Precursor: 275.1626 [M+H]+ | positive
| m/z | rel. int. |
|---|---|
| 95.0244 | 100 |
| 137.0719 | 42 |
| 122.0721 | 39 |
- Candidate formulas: C11H23N4O2P (-2.0 ppm), C13H18N6O (+4.1 ppm), C13H26N2S2 (+5.8 ppm), C8H18F4N6 (+8.8 ppm), C12H22N2O5 (+8.9 ppm); 15 CHNOPSFCl formulas within 10 ppm
- Which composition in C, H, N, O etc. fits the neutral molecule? C13H18N6O
- Putative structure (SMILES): CCCn1nccc1C(=O)NC1CCCn2ncnc21
- Instrument: Bruker timsTOF Pro 2
- Collision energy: 40 eV
- CCS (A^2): 166.9
